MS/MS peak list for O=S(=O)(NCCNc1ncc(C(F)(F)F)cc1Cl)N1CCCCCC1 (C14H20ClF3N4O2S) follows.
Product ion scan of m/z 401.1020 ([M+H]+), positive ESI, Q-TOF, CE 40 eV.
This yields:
strong (>30%): 100.1123 209.0094 223.0212 301.9978
medium (5-30%): 221.0092
